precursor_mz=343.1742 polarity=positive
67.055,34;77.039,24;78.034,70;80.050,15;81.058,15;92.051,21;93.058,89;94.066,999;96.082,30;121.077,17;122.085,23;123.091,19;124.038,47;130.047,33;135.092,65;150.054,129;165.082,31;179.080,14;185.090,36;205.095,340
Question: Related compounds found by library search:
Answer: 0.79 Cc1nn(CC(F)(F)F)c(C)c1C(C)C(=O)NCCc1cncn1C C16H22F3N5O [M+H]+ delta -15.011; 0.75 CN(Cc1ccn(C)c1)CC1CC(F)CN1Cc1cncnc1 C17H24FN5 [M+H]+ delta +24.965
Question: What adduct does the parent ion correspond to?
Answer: [M+H]+
Question: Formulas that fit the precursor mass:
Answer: C16H21F3N4O (+0.5 ppm), C17H26O7 (-2.7 ppm), C10H26N6O5S (-4.7 ppm), C10H24ClFN8O2 (-7.5 ppm); 50 CHNOPSFCl formulas within 10 ppm
Question: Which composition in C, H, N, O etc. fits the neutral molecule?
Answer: C16H21F3N4O
Question: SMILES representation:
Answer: Cc1nn(CC(F)(F)F)c(C)c1C(C)C(=O)NCc1ccn(C)c1
Question: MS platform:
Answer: Bruker timsTOF Pro 2
Question: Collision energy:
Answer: 60 eV
Question: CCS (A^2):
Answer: 184.0
